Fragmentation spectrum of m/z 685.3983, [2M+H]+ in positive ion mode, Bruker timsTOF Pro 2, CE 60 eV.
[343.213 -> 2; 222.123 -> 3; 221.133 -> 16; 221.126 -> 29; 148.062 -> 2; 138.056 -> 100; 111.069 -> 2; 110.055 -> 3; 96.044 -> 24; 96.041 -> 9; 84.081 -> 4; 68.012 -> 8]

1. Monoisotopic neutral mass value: 342.1943
2. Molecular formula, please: C20H26N2O3
3. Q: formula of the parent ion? C40H53N4O6+
4. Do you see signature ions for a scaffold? 84.081 = tetrahydropyridinium (piperidine type)
5. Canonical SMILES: CCc1noc(C)c1C(=O)N1CCC(Oc2c(C)cccc2C)CC1
